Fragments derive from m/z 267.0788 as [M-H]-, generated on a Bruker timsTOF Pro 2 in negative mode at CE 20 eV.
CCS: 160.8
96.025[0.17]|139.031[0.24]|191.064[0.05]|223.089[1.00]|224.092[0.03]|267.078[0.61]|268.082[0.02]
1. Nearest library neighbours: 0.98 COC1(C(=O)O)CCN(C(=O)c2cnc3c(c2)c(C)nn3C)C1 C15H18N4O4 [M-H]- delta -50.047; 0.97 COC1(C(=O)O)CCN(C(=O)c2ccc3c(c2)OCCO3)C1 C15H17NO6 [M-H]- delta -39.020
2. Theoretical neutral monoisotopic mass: 268.0859
3. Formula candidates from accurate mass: C12H13FN2O4 (+0.5 ppm), C13H17O4P (-1.4 ppm), C8H18ClN4O2P (+1.8 ppm), C11H16F3O2P (+7.7 ppm), C10H10F2N6O (-8.7 ppm); 29 CHNOPSFCl formulas within 10 ppm
4. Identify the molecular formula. C12H13FN2O4
5. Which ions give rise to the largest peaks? 223.089 C11H12FN2O2-; 191.064 C10H8FN2O-; 139.031 C6H4FN2O-; 96.025 C5H3FN-
6. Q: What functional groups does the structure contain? carboxylic acid, amide, methoxy, pyridine, pyrrolidine, aryl fluoride
7. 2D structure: COC1(C(=O)O)CCN(C(=O)c2ccc(F)cn2)C1
